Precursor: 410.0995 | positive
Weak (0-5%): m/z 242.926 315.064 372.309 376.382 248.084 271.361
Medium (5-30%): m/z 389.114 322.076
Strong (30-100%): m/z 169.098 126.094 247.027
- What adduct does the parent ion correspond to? [M+H]+
- Theoretical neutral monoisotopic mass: 409.0919
- Determine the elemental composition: C15H18F3N3O5S
- Identify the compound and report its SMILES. NC(=O)NC(=O)C1CCC(NS(=O)(=O)c2cccc(OC(F)(F)F)c2)CC1
- MS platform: Bruker timsTOF Pro 2
- Energy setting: 20 eV
- Collision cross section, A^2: 271.1
